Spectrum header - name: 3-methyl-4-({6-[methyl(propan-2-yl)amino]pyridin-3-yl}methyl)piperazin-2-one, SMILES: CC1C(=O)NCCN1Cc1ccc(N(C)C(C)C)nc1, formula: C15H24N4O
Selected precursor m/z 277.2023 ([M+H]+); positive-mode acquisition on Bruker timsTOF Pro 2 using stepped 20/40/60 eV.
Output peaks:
strong (>30%): 121.077 123.092 165.139 277.203
medium (5-30%): 82.066 92.050 93.058 94.065 107.061 109.076 163.123 235.156
weak (<5%): 80.050 99.092 105.045 127.087
CCS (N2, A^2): 173.2
